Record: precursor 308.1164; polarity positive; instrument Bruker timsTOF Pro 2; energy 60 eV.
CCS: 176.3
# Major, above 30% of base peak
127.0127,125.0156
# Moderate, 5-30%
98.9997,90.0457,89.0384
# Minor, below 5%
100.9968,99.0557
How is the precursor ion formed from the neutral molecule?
[M+H-NH3]+
Exact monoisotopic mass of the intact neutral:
324.1353
Which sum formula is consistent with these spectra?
C15H21ClN4O2
Putative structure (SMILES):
O=C(CCN1CCN(Cc2ccc(Cl)cc2)CC1)NC(N)=O
